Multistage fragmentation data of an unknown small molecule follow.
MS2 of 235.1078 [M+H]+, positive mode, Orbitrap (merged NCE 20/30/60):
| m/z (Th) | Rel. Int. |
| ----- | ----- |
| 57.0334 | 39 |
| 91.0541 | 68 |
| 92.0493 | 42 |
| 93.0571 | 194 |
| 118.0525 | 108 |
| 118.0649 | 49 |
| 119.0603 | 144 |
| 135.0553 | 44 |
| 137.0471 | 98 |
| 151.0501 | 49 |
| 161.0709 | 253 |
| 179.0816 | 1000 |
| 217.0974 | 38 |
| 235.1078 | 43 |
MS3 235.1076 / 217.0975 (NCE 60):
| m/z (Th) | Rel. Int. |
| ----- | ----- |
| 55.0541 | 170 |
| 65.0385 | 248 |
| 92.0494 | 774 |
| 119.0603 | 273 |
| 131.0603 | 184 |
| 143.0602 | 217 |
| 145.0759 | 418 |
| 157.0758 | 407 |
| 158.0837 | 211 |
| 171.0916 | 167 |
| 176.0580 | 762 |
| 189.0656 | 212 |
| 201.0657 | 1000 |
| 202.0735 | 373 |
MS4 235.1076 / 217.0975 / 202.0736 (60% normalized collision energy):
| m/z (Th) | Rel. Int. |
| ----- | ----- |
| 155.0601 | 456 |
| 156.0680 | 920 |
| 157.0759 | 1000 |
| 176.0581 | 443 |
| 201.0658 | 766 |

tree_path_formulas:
C12H15N2O3+, minus H2O gives C12H13N2O2+, minus CH3 gives C11H10N2O2+
1. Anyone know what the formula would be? C12H14N2O3
2. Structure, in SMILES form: CC1Nc2ccc(C(=O)O)cc2NC(=O)C1C
